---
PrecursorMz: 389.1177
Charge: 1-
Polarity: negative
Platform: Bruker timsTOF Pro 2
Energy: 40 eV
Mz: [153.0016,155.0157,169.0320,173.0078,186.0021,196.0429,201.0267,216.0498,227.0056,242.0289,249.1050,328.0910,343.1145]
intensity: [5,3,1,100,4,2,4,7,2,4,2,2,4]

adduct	[M+HCOO]-
formula	C15H21FN2O4S
smiles	CC(NC(=O)NC1CCOCC1)c1ccc(S(C)(=O)=O)c(F)c1
